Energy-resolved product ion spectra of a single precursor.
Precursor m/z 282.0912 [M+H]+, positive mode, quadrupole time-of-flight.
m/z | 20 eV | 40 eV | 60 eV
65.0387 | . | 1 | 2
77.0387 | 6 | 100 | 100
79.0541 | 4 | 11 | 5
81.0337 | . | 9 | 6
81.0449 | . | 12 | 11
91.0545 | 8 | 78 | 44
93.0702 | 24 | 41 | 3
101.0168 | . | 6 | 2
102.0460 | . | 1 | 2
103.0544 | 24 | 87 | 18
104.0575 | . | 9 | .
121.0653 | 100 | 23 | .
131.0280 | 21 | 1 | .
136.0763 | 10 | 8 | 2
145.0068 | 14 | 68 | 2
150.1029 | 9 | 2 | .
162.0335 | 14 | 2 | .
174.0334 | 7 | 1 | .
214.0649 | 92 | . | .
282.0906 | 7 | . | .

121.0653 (C8H9O+) rules the low-energy spectrum, and 77.0387 (C6H5+) rules the high-energy one.
1. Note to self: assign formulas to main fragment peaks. 214.0649 C8H12N3O2S+, 145.0068 C4H5N2O2S+, 121.0653 C8H9O+, 103.0544 C8H7+, 93.0702 C7H9+, 91.0545 C7H7+, 81.0449 C4H5N2+, 79.0541 C6H7+
2. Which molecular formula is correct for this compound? C12H15N3O3S
3. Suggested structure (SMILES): Cn1cnc(S(=O)(=O)N2CCCC2c2ccco2)c1
